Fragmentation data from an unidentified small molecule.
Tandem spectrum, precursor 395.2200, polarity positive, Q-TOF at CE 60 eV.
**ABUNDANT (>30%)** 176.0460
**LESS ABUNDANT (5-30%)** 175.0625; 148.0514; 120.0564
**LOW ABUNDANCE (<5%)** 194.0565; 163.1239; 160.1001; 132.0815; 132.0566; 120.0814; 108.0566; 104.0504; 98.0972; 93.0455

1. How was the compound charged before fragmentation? [M+H]+
2. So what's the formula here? C21H26N6O2
3. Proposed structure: CC(CNC(=O)c1cnc2c(cnn2C)c1O)N1CCN(c2ccccc2)CC1
